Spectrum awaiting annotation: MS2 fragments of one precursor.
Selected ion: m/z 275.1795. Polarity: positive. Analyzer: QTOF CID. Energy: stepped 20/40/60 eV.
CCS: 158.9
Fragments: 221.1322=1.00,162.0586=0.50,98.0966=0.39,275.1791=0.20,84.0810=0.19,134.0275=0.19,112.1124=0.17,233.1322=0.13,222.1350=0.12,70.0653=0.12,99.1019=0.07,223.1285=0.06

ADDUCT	[M+H]+
NEUTRAL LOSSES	C3H6 (propene) to 233.1322
FORMULA	C13H26N2O2S
SMILES	C(C1CC1)N(CCC)S(=O)(=O)N1CCCC(C)C1
